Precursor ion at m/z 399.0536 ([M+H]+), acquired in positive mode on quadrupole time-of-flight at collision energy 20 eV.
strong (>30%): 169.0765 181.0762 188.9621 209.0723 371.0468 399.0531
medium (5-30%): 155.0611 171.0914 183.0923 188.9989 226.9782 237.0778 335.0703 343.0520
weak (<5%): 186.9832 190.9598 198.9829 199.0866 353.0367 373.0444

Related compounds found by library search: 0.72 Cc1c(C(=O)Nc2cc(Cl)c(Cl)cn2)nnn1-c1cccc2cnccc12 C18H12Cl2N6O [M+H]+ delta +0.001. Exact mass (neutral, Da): 398.0450. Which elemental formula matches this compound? C18H12Cl2N6O. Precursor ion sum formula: C18H13Cl2N6O+. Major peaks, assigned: 237.0778 C13H9N4O+; 188.9621 C6H3Cl2N2O+. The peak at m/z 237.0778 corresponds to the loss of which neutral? C5H4Cl2N2. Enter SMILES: c1(-n2nnc(C(=O)Nc3cc(Cl)c(Cl)cn3)c2C)cccc2cccnc12.
